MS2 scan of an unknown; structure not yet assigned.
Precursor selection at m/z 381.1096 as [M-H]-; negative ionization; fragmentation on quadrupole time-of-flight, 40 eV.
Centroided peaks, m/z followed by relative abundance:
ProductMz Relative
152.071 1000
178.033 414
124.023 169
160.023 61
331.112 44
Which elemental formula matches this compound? C18H20F2N2O3S. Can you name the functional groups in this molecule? amide, imide, thioether, benzene ring. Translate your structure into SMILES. C(F)(F)Sc1ccccc1NC(=O)CCN1C(=O)C2CCCCC2C1=O.
